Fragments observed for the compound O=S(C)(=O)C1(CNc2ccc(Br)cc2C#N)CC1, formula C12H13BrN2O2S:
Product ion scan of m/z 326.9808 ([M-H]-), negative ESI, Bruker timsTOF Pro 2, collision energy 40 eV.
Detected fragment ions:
63.9623(7) (O2S-)
78.9184(10) (Br-)
78.9861(100) (CH3O2S-)
119.0173(20) (C4H7O2S-)
179.9455(6) (C7H3BrN-)
CCS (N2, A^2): 163.3
